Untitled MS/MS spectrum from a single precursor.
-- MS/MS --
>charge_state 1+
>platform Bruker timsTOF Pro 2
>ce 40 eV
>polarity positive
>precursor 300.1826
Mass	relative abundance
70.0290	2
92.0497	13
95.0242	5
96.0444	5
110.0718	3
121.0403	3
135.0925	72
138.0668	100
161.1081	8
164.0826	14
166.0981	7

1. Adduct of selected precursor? [M+H]+
2. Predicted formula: C16H21N5O
3. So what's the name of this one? 4-ethoxy-2-[4-(6-methylpyridin-2-yl)piperazin-1-yl]pyrimidine
4. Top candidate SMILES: CCOc1ccnc(N2CCN(c3cccc(C)n3)CC2)n1
